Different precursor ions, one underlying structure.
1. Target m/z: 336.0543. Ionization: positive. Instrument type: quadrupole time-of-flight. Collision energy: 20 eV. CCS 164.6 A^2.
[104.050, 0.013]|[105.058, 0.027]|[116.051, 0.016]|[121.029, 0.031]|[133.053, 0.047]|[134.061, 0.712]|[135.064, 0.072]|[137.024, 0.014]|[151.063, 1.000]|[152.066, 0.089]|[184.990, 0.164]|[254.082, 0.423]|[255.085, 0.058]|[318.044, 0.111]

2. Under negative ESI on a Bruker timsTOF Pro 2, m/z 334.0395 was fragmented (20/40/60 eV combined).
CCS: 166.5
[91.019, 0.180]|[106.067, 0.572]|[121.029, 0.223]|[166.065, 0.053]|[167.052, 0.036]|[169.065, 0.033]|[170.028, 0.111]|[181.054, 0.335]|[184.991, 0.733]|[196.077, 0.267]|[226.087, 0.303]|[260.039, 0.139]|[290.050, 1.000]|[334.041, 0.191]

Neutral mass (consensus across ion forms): 335.0470 from 336.0543 as [M+H]+, 335.0468 from 334.0395 as [M-H]-
Formula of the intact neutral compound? C15H13NO6S
Which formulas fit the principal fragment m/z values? from the [M-H]- precursor, 290.050 C14H12NO4S-, 184.991 C7H5O4S-, 121.029 C7H5O2-, 106.067 C7H8N-, 91.019 C6H3O-
Compound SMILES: O1COc2ccc(S(=O)(=O)N(C)c3ccccc3C(=O)O)cc21
What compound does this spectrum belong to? 2-(N-methyl-1,3-dioxaindane-5-sulfonamido)benzoic acid
